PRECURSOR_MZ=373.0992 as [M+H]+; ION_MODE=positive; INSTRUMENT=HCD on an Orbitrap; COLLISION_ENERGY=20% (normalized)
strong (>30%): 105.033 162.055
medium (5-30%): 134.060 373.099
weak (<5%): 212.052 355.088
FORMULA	C19H14F2N2O4
FRAGMENTS	212.052 C10H8F2NO2+, 162.055 C9H8NO2+, 134.060 C8H8NO+, 105.033 C7H5O+
RDBE	13
SMILES	c1cc(F)cc(F)c1-c1cc(COC(=O)CNC(=O)c2ccccc2)no1
